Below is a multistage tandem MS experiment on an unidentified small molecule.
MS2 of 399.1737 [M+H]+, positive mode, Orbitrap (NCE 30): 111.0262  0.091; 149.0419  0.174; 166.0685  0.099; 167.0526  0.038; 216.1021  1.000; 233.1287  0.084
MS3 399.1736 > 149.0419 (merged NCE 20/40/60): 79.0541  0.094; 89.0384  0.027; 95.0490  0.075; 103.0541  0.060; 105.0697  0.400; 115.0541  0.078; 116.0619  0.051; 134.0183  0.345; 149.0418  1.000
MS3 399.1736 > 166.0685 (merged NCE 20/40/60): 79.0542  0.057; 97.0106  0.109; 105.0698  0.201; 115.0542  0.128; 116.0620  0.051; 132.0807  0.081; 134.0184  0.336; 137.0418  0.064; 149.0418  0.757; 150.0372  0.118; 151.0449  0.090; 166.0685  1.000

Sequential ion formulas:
C22H27N2O3S+ -(C13H18N2O3)-> C9H9S+
C22H27N2O3S+ -(C13H15NO3)-> C9H12NS+
Formula: C22H26N2O3S. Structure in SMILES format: CC1(CNC(=O)c2ccc(CN3CCCCC3=O)cc2)OCCc2sccc21. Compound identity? N-({4-methyl-4H,6H,7H-thieno[3,2-c]pyran-4-yl}methyl)-4-[(2-oxopiperidin-1-yl)methyl]benzamide.
